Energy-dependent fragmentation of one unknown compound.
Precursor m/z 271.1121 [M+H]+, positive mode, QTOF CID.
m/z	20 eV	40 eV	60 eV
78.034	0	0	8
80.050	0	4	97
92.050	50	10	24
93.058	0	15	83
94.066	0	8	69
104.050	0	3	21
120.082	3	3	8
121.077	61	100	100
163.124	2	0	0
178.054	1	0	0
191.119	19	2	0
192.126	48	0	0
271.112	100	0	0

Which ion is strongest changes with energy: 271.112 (C12H19N2O3S+) at the low end, 121.077 (C7H9N2+) at the high end.
1. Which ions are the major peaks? 192.126 C11H16N2O+; 191.119 C11H15N2O+; 121.077 C7H9N2+; 104.050 C7H6N+; 94.066 C6H8N+; 93.058 C6H7N+; 92.050 C6H6N+; 80.050 C5H6N+
2. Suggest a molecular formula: C12H18N2O3S
3. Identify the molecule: 2-methanesulfonyl-N,2-dimethyl-N-[(pyridin-3-yl)methyl]propanamide
4. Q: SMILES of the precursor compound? CN(Cc1cccnc1)C(=O)C(C)(C)S(C)(=O)=O
